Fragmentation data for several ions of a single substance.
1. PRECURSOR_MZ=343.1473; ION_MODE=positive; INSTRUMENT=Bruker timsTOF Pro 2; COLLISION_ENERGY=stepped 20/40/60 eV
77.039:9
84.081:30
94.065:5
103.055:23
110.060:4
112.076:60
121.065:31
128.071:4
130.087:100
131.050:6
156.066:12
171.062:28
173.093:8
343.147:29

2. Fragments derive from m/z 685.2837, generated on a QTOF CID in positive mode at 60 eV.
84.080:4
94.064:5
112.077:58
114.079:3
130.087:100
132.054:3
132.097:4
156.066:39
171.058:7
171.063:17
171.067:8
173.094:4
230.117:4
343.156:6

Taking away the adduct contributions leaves 342.1400 from 343.1473 as [M+H]+; 342.1382 from 685.2837 as [2M+H]+.
1. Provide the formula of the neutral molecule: C16H20F2N2O4
2. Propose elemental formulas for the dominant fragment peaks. from the [2M+H]+ precursor, 156.066 C7H10NO3+, 130.087 C6H12NO2+, 112.077 C6H10NO+, 94.064 C6H8N+, 84.080 C5H10N+
3. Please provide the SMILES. CC(NC(=O)N1CCC(C(=O)O)CC1)c1cccc(OC(F)F)c1
